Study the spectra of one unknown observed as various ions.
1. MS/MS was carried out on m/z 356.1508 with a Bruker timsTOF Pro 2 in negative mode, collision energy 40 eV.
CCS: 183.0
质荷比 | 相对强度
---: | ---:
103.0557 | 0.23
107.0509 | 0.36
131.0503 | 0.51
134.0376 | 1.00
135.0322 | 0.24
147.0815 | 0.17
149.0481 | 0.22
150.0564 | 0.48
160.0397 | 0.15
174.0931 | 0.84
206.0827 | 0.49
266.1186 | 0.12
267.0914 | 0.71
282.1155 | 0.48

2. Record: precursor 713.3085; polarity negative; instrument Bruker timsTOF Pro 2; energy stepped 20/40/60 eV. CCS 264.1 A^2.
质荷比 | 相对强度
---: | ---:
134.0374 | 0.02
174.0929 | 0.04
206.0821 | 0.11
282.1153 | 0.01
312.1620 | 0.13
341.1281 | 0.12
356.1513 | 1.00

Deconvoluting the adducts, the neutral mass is 357.1581 from 356.1508 as [M-H]-; 357.1579 from 713.3085 as [2M-H]-.
FORMULA	C20H23NO5
FRAGMENTS	from the [M-H]- precursor, 282.1155 C17H16NO3-; 206.0827 C11H12NO3-; 174.0931 C11H12NO-; 134.0376 C8H6O2-; 131.0503 C9H7O-
SMILES	COc1ccc(OC)c(C(C)NC(=O)CCc2ccc(C(=O)O)cc2)c1
